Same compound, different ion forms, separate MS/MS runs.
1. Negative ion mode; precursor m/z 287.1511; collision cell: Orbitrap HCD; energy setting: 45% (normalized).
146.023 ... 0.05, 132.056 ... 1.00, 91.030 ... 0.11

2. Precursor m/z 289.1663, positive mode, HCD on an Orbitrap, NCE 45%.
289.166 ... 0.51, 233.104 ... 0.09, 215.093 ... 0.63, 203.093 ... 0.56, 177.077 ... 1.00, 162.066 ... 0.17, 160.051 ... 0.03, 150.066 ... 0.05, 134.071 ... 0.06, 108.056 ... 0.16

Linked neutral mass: 288.1584 from 287.1511 as [M-H]-; 288.1590 from 289.1663 as [M+H]+
1. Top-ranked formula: C15H20N4O2
2. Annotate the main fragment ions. from the [M-H]- precursor, 132.056 C7H6N3-
3. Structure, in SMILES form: Cc1nnc2ccc(C(=O)NC3CCOC(C)(C)C3)cn12
